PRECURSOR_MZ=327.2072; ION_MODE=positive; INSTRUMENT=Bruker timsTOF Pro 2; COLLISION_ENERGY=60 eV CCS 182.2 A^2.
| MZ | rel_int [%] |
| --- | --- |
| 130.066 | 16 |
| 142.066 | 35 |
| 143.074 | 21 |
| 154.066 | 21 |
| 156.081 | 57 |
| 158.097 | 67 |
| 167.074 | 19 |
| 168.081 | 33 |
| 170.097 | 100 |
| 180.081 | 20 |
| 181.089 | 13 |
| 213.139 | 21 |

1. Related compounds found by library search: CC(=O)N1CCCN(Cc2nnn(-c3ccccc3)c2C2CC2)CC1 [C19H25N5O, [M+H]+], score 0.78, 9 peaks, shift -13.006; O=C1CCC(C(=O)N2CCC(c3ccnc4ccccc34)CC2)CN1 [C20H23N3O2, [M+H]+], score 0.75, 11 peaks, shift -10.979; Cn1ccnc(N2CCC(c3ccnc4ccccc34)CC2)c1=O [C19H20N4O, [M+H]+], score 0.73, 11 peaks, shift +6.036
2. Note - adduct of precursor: [M+H]+
3. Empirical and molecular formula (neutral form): C20H26N2O2
4. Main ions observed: 170.097 C12H12N+, 168.081 C12H10N+, 158.097 C11H12N+, 156.081 C11H10N+, 142.066 C10H8N+
5. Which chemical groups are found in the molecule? amide; alcohol; benzene ring; pyridine; piperidine
6. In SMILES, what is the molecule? c1nccc2c(C3CCN(C(=O)CC(O)C(C)C)CC3)cccc12
